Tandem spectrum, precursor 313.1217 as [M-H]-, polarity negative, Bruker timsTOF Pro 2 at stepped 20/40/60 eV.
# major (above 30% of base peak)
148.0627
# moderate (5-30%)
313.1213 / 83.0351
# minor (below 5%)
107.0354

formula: C15H15FN6O
smiles: Cc1cc(NCCNC(=O)c2cccc(F)c2)n2ncnc2n1
